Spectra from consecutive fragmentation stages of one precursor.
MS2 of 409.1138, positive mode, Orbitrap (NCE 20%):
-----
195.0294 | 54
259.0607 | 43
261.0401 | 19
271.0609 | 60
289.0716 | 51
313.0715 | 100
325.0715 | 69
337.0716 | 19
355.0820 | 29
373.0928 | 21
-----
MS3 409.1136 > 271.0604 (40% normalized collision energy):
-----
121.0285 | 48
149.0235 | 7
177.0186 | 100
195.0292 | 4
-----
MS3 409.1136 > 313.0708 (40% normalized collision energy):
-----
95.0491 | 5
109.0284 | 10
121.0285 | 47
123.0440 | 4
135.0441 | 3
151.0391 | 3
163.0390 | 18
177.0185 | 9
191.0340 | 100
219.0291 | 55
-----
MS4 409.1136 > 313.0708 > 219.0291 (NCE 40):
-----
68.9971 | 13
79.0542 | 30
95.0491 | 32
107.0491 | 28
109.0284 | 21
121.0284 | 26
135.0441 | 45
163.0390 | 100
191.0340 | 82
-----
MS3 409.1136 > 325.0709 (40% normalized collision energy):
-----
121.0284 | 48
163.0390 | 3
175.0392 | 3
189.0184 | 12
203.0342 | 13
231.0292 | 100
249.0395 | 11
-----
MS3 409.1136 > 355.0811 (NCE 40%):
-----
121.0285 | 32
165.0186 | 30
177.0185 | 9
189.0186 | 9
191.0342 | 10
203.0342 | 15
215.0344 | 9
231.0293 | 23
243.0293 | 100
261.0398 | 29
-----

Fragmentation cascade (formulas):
C19H21O10+ -(C4H10O5)-> C15H11O5+
C19H21O10+ -(C2H8O4)-> C17H13O6+ -(C6H6O)-> C11H7O5+
C19H21O10+ -(CH8O4)-> C18H13O6+
C19H21O10+ -(H6O3)-> C19H15O7+
ADDUCT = [M+H]+
FORMULA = C19H20O10
CLASS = Organic oxygen compounds > Organooxygen compounds > Carbohydrates and carbohydrate conjugates
NP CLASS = Polyketides > Phloroglucinols
NAME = Iriflophenone 3-C-glucoside
SMILES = C1(O)C(CO)OC(c2c(O)cc(O)c(C(=O)c3ccc(O)cc3)c2O)C(O)C1O
REPORTED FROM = Aquilaria sinensis
